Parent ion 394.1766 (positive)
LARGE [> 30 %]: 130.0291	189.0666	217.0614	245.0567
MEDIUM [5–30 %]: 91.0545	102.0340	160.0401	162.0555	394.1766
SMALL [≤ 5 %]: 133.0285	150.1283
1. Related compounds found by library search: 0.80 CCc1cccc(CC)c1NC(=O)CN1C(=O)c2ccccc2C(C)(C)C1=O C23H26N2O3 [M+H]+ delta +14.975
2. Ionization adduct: [M+H]+
3. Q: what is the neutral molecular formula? C22H23N3O4
4. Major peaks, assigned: 245.0567 C12H9N2O4+, 217.0614 C11H9N2O3+, 189.0666 C10H9N2O2+, 130.0291 C8H4NO+, 91.0545 C7H7+
5. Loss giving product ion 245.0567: C10H15N
6. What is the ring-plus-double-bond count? 13
7. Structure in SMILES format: COC(=O)c1nn(CC(=O)NC(C)CCc2ccccc2)c(=O)c2ccccc12
8. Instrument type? Bruker timsTOF Pro 2
9. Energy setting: stepped 20/40/60 eV
10. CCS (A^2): 264.2
